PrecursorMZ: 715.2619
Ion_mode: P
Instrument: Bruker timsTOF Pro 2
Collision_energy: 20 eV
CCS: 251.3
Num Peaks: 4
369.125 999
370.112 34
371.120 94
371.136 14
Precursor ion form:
[2M+Na]+
Theoretical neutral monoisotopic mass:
346.1351
Elemental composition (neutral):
C18H22N2O3S
